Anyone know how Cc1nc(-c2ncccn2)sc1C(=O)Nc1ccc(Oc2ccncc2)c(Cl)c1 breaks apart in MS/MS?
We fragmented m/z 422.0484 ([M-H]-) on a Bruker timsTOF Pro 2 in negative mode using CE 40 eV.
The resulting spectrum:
70.9971 100
176.0292 59 C8H6N3S-
245.0124 15 C12H6ClN2O2-
CCS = 208.8
